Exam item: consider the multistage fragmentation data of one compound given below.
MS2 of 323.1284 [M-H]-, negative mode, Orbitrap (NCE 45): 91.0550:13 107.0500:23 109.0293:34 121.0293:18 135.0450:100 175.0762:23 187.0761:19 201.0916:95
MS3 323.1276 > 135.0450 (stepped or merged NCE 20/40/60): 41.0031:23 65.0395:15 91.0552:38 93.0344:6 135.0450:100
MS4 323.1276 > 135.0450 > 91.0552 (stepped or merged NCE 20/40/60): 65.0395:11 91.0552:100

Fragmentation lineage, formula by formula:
C20H19O4- -(C12H12O2)-> C8H7O2- -(CO2)-> C7H7-
formula	C20H20O4
smiles	CC1(C)C=Cc2c(ccc3c2OCC(c2ccc(O)cc2O)C3)O1
name	Glabridin
main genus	Glycyrrhiza
